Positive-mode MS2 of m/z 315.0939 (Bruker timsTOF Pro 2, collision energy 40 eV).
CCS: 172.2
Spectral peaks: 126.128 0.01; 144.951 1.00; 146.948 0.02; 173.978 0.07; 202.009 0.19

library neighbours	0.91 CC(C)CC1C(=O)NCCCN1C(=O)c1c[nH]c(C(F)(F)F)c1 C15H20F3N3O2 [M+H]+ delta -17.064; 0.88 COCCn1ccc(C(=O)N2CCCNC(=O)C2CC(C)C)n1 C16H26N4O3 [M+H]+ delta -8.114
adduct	[M+H]+
candidate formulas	C22H15Cl (+1.3 ppm), C18H16FO2P (-1.8 ppm), C11H18Cl2F2N4 (-3.3 ppm), C14H19ClN2O2S (+3.3 ppm), C9H17ClF2N6S (-8.2 ppm); 67 CHNOPSFCl formulas within 10 ppm
formula	C14H19ClN2O2S
fragments	202.009 C8H9ClNOS+, 173.978 C6H5ClNOS+, 144.951 C5H2ClOS+
smiles	CC(C)CC1C(=O)NCCCN1C(=O)c1cc(Cl)cs1
